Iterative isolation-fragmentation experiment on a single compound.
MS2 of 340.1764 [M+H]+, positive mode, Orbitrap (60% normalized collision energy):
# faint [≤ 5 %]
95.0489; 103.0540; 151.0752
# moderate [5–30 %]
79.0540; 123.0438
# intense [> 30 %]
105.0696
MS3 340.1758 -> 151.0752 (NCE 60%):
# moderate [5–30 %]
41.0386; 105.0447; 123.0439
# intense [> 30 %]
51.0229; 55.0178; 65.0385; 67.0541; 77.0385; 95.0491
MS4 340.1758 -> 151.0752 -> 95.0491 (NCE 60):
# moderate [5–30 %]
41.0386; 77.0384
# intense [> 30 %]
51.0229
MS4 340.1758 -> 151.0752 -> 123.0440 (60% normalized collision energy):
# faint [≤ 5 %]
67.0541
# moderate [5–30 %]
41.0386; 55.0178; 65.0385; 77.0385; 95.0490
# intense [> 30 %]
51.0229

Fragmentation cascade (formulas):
C18H22N5O2+ -(C9H11N5)-> C9H11O2+ -(C3H4O)-> C6H7O+
C18H22N5O2+ -(C9H11N5)-> C9H11O2+ -(C2H4)-> C7H7O2+
Formula: C18H21N5O2
Name: N-{3-ethoxy-2-[(4-methylbenzyl)oxy]benzyl}-2H-tetrazol-5-amine
Smiles: CCOc1cccc(CNc2nn[nH]n2)c1OCc1ccc(C)cc1
